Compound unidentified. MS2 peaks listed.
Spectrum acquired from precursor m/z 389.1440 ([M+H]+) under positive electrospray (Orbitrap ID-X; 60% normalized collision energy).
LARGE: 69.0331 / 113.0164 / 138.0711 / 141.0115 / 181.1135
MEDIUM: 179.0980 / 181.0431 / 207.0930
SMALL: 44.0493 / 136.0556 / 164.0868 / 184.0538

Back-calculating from [M+H]+, 389.1440 - 1.0073 yields a neutral mass of 388.1367 Da.
At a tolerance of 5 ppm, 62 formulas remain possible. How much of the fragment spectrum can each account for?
C18H23ClF2N2O3 +0.5 ppm, 100%
C19H21FN4O2S -0.5 ppm, 100%
C10H23F2N8O2PS -0.8 ppm, 100%
C17H23F2N2O4P +1.0 ppm, 100%
C20H25N2O2PS -1.8 ppm, 99%
Both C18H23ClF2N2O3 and C19H21FN4O2S rationalize the MS/MS pattern to the same extent, and the correct formula is C19H21FN4O2S (-0.5 ppm, RDBE 11).
Assigned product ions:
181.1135 C10H14FN2+, loss of C9H8N2O2S
181.0431 C8H9N2OS+, loss of C11H13FN2O
179.0980 C10H12FN2+, loss of C9H10N2O2S
141.0115 C5H5N2OS+, loss of C14H17FN2O
138.0711 C8H9FN+, loss of C11H13N3O2S
113.0164 C4H5N2S+, loss of C15H17FN2O2
69.0331 C4H5O+, loss of C15H17FN4OS
Bond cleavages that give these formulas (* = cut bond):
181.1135 *N1CCN(c2ccc(F)cc2)CC1
181.0431 *Cc1csc(NC(=O)C2CC2)n1
179.0980 *N1CCN(c2ccc(F)cc2)CC1
113.0164 *Cc1csc(N*)n1
Spectrum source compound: O=C(Nc1nc(CC(=O)N2CCN(c3ccc(F)cc3)CC2)cs1)C1CC1, C19H21FN4O2S.
